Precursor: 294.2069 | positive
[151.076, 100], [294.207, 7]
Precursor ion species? [M+H]+
Which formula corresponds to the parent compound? C17H27NO3
Label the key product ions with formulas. 151.076 C9H11O2+
Putative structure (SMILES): c1cc(OC)c(OC)cc1CNCC1CCOC1C(C)C
Which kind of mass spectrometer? Bruker timsTOF Pro 2
Energy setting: 20 eV
Collision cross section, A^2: 174.2
